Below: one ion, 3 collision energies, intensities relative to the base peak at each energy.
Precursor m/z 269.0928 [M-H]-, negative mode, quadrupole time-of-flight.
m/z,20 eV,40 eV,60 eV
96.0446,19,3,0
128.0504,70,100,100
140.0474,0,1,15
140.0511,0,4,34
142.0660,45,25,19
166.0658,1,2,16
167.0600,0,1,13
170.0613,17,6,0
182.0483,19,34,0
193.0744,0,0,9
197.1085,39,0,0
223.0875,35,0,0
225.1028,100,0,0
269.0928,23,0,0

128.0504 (C9H6N-) becomes the base peak at high energy, while 225.1028 (C14H13N2O-) holds that role at low energy.
Fragments: 225.1028 C14H13N2O-; 223.0875 C14H11N2O-; 197.1085 C13H13N2-; 182.0483 C11H6N2O-; 170.0613 C11H8NO-; 140.0511 C10H6N-; 128.0504 C9H6N-; 96.0446 C5H6NO-
Formula: C15H14N2O3
Smiles: c1c(C(=O)N(CC=C)CC(=O)O)ccc2ncccc12
Name: 2-[N-(prop-2-en-1-yl)-1-(quinolin-6-yl)formamido]acetic acid
